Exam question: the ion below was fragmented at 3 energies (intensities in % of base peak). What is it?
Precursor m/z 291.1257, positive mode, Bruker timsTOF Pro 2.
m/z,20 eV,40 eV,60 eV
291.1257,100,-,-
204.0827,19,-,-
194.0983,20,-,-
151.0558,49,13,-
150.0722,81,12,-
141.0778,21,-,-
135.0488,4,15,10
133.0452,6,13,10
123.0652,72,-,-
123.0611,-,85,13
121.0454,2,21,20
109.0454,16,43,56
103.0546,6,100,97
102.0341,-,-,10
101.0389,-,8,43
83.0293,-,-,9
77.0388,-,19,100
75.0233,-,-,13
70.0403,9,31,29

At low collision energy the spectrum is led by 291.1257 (C14H16FN4O2+); at high energy, 77.0388 (C6H5+) takes over.
Adduct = [M+H]+
Fragments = 204.0827 C12H11FNO+; 194.0983 C11H13FNO+; 151.0558 C9H8FO+; 150.0722 C9H9FN+; 135.0488 C8H6FN+; 133.0452 C9H6F+; 123.0652 C5H7N4+; 123.0611 C8H8F+
Formula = C14H15FN4O2
Smiles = CC(C(=O)NC1(c2ccccc2F)COC1)n1cncn1
